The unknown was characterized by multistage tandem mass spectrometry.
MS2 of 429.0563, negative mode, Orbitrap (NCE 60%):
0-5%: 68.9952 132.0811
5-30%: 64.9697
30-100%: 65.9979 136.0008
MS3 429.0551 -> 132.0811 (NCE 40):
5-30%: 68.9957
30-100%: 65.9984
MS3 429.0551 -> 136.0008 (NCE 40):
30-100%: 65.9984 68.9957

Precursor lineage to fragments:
C18H16F3N2O3S2- -(C9H6F3NO3S2)-> C9H10N-
C18H16F3N2O3S2- -(C14H15NO2S2)-> C4HF3NO-
adduct: [M-H]-
formula: C18H17F3N2O3S2
smiles: Cc1sc(-c2cc(C(F)(F)F)on2)cc1S(=O)(=O)NCC(C)c1ccccc1
